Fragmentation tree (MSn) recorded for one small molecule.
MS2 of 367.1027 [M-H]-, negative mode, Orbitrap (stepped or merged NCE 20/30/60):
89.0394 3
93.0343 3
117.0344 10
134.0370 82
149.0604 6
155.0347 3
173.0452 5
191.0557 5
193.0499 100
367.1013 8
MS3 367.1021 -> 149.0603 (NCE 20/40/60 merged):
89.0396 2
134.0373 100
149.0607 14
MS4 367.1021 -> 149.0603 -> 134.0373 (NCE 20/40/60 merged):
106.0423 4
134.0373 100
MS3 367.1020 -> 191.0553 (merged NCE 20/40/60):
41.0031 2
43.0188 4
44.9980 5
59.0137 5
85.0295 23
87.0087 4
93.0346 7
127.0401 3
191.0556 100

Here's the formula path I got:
C17H19O9- -(C8H10O7)-> C9H9O2- -(CH3)-> C8H6O2-
C17H19O9- -(C10H8O3)-> C7H11O6-
Neutral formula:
C17H20O9
Classify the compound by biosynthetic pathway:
Shikimates and Phenylpropanoids > Phenylpropanoids (C6-C3) > Cinnamic acids and derivatives
Best-matching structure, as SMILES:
COc1cc(C=CC(=O)OC2CC(O)(C(=O)O)CC(O)C2O)ccc1O
